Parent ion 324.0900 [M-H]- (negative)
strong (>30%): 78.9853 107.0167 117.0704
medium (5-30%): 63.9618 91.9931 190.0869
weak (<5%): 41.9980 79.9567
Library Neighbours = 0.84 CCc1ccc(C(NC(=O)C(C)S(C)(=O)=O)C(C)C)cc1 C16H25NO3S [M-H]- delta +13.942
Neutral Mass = 325.0984
Candidate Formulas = C11H13ClFN9 (+1.9 ppm), C13H21F2NO2S2 (-2.8 ppm), C15H19NO5S (-3.4 ppm), C9H18F3NO8 (-3.6 ppm), C19H19NS2 (+4.3 ppm); 30 CHNOPSFCl formulas within 5 ppm
Formula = C15H19NO5S
Smiles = CC(C(=O)N1CC(C(=O)O)C(c2ccccc2)C1)S(C)(=O)=O
Instrument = Orbitrap ID-X
Collision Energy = NCE 60
